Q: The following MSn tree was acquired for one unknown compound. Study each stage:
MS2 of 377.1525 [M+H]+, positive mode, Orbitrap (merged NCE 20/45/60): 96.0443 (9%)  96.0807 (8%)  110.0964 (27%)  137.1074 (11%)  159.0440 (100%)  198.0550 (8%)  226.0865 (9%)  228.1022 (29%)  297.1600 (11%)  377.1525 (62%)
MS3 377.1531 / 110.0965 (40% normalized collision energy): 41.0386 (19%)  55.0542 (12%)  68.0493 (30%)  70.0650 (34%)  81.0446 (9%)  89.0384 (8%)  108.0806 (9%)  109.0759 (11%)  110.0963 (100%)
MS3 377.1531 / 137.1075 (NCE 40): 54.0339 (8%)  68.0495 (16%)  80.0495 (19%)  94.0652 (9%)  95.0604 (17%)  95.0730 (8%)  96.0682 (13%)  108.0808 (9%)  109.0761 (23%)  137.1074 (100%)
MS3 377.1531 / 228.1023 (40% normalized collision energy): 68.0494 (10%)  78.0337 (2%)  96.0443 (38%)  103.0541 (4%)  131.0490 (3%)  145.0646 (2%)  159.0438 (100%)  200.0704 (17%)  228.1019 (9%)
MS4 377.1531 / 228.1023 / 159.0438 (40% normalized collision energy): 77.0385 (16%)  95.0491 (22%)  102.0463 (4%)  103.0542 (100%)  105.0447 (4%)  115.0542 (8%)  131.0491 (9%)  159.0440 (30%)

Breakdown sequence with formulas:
C19H25N2O4S+, minus C12H13NO4S gives C7H12N+
C19H25N2O4S+, minus C11H12O4S gives C8H13N2+
C19H25N2O4S+, minus C5H11NO2S gives C14H14NO2+, minus C4H7N gives C10H7O2+
formula: C19H24N2O4S
smiles: CS(=O)(=O)Cc1c(C(=O)N2CCC(N3CCCC3)C2)oc2ccccc12
name: 1'-[3-(methanesulfonylmethyl)-1-benzofuran-2-carbonyl]-1,3'-bipyrrolidine
